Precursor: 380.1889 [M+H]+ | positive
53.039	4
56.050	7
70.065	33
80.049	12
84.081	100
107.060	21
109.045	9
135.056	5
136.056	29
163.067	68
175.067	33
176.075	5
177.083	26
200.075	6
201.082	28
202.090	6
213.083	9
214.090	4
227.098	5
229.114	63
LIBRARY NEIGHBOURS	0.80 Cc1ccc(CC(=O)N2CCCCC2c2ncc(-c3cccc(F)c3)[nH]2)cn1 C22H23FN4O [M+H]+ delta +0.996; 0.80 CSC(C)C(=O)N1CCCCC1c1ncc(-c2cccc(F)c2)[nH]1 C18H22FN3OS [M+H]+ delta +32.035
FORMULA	C21H22FN5O
FRAGMENTS	229.114 C14H14FN2+; 175.067 C10H8FN2+; 163.067 C9H8FN2+; 84.081 C5H10N+; 70.065 C4H8N+
DIAGNOSTIC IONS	109.045 = fluorobenzyl; 84.081 = tetrahydropyridinium (piperidine type)
RDBE	13
SMILES	O=C(CCc1cncnc1)N1CCCCC1c1ncc(-c2cccc(F)c2)[nH]1
INSTRUMENT	Orbitrap ID-X
COLLISION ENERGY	NCE 60%
